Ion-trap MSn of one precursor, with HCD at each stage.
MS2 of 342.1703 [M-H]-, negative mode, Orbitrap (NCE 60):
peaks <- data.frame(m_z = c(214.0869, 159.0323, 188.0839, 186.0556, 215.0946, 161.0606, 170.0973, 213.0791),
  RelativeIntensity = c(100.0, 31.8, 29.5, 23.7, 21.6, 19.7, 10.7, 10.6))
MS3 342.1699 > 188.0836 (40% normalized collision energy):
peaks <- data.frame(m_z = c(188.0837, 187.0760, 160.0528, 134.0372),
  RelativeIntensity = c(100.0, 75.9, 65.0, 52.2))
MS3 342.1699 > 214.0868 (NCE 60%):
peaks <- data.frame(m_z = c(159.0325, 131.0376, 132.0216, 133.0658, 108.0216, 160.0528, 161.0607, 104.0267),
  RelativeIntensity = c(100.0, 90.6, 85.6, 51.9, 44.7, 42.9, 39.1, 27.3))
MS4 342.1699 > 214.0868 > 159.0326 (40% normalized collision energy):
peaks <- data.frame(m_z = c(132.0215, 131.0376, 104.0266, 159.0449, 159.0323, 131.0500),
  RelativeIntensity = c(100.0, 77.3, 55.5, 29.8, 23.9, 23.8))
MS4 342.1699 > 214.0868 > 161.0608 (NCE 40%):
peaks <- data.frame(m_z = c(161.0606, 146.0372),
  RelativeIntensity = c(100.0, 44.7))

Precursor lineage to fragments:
C20H24NO4- -(C8H12NO2)-> C12H12O2-
C20H24NO4- -(C7H12O2)-> C13H12NO2- -(C4H7)-> C9H5NO2-
C20H24NO4- -(C7H12O2)-> C13H12NO2- -(C3H3N)-> C10H9O2-
{"formula": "C20H25NO4", "class": "Benzenoids > Phenol ethers > Anisoles", "name": "Cilomilast", "smiles": "COc1ccc(C2(C#N)CCC(C(=O)O)CC2)cc1OC1CCCC1"}
